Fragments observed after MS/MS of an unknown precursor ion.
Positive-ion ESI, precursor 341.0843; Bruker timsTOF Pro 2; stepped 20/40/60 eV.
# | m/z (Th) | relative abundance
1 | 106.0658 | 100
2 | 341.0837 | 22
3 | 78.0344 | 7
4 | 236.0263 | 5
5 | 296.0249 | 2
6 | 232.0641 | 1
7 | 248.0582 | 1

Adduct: [M+H]+
Formula: C14H17ClN4O2S
Name: 5-chloro-6-(ethylamino)-N-[2-(pyridin-2-yl)ethyl]pyridine-3-sulfonamide
Smiles: CCNc1ncc(S(=O)(=O)NCCc2ccccn2)cc1Cl
